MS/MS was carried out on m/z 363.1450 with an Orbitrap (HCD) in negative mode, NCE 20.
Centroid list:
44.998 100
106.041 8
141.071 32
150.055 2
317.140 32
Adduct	[M+HCOO]-
Neutral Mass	318.1481
Candidate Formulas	C11H22N6O3S (-1.9 ppm), C12H23N4O4P (+3.5 ppm), C19H18N4O (-4.0 ppm), C19H23FOS (+4.5 ppm); 21 CHNOPSFCl formulas within 5 ppm
Formula	C19H18N4O
Fragments	317.140 C19H17N4O-, 141.071 C11H9-, 106.041 C5H4N3-
Smiles	O=C(Cc1cccc2ccccc12)NCCn1ccn2nccc12
